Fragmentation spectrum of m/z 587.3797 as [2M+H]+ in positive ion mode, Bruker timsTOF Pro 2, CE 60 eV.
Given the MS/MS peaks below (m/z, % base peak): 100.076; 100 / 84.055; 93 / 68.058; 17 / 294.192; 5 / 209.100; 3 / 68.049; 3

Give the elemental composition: C14H23N5O2
Functional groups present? methoxy; urea; pyrrolidine
Tentative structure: CCC1CC1NC(=O)N1CC(OC)CC1c1nncn1C
